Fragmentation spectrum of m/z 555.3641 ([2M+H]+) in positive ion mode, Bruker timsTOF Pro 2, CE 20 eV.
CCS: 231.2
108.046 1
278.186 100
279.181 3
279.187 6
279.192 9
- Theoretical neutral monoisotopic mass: 277.1790
- Which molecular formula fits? C15H23N3O2
- Which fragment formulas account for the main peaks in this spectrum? 278.186 C15H24N3O2+
- Candidate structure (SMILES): Cc1cc[nH]c1C(=O)NC1CCC(=O)NC1C(C)(C)C
